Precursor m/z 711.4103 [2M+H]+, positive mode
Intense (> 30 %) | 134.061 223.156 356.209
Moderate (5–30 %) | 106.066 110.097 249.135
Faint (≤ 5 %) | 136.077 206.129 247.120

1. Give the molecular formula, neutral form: C19H25N5O2
2. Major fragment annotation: 356.209 C19H26N5O2+; 223.156 C11H19N4O+; 134.061 C8H8NO+
3. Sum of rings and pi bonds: 10
4. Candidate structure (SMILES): CCn1c(C2C(C3CC3)CCN2C(=O)c2[nH]ccc2C2CC2)n[nH]c1=O
5. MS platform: Bruker timsTOF Pro 2
6. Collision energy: 40 eV
7. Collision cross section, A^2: 252.2
